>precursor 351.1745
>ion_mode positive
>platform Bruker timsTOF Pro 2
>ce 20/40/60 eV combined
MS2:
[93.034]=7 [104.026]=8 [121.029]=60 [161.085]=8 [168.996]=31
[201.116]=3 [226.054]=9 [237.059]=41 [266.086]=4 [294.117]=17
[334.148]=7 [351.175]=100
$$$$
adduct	[M+H]+
neutral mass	350.1664
formula	C18H26N2O3S
smiles	CC1CN(C(=O)c2ccc(S(=O)(=O)C3CCCC3)cc2)CC(C)N1
